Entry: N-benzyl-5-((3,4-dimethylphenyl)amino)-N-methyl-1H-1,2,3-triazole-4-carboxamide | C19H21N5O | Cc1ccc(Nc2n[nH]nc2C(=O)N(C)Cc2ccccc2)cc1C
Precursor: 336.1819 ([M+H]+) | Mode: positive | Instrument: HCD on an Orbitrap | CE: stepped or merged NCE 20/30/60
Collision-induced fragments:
91.054:100 131.073:5 132.081:3 159.092:11 160.076:13 160.099:7 175.123:6 184.087:3 187.087:20 189.102:8 214.085:4 227.117:4 244.120:8 245.127:46 258.135:6 265.134:20 277.134:4 279.161:4 305.140:10 336.182:12
